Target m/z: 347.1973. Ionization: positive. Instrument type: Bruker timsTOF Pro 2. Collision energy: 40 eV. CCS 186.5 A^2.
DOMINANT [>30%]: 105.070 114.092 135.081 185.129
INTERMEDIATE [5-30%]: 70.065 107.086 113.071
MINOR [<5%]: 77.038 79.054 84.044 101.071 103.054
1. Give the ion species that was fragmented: [M+H]+
2. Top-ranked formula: C19H26N2O4
3. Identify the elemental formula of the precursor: C19H27N2O4+
4. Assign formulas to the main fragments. 185.129 C9H17N2O2+; 135.081 C9H11O+; 114.092 C6H12NO+; 113.071 C5H9N2O+; 107.086 C8H11+; 105.070 C8H9+; 79.054 C6H7+; 70.065 C4H8N+
5. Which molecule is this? 2-(2-methoxy-5-methylphenyl)-N-[1-(oxan-4-yl)-2-oxopyrrolidin-3-yl]acetamide
6. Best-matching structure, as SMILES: COc1ccc(C)cc1CC(=O)NC1CCN(C2CCOCC2)C1=O
